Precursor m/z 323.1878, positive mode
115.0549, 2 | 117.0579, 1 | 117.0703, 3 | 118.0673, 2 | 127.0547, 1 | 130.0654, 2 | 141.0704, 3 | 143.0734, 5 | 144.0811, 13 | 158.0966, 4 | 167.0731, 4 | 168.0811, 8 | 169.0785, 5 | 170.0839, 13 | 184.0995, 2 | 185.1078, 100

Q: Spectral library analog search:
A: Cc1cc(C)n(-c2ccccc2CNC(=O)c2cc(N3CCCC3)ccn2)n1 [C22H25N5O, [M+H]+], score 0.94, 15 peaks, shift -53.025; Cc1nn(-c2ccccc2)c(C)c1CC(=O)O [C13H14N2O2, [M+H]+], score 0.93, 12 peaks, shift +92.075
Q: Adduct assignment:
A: [M+H]+
Q: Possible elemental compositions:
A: C17H27N2O2P (-1.5 ppm), C13H24F2N4O3 (-3.5 ppm), C19H22N4O (+3.6 ppm); 23 CHNOPSFCl formulas within 10 ppm
Q: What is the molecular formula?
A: C19H22N4O
Q: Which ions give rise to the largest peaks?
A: 185.1078 C12H13N2+, 170.0839 C11H10N2+, 168.0811 C12H10N+
Q: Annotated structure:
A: Cc1cc(C)n(-c2ccccc2CNC(=O)C2(C#N)CCCC2)n1
Q: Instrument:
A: Bruker timsTOF Pro 2
Q: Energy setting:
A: 40 eV
Q: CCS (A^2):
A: 179.7
